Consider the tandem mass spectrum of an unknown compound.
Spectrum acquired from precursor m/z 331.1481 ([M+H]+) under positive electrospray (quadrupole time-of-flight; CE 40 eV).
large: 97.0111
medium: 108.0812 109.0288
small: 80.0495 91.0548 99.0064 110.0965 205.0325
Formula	C18H22N2O2S
Smiles	Cc1ccoc1C(=O)N(Cc1ccsc1)C1CC12CCNCC2
Name	N-{6-azaspiro[2.5]octan-1-yl}-3-methyl-N-[(thiophen-3-yl)methyl]furan-2-carboxamide
